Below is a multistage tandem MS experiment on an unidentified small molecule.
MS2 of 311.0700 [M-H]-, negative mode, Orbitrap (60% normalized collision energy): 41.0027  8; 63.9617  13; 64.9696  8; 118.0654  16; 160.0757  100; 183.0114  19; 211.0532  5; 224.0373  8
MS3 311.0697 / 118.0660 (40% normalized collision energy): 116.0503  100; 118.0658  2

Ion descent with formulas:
C13H15N2O5S-, minus C5H7NO5S gives C8H8N-
Question: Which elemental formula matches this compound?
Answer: C13H16N2O5S
Question: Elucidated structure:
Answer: CC(=O)N1CCc2ccc(S(=O)(=O)N(C)CC(=O)O)cc21
